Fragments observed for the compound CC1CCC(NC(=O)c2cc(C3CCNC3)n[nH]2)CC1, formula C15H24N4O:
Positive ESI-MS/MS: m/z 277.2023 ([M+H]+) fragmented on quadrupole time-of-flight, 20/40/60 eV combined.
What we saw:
77.0387[0.070] <C6H5+>;
79.0545[0.029] <C6H7+>;
80.0498[0.022] <C5H6N+>;
135.0561[0.152] <C7H7N2O+>;
147.0558[0.020] <C8H7N2O+>;
162.0671[0.071] <C8H8N3O+>;
164.0828[1.000] <C8H10N3O+>;
181.1094[0.185] <C8H13N4O+>;
277.2031[0.765] <C15H25N4O+>
CCS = 182.1
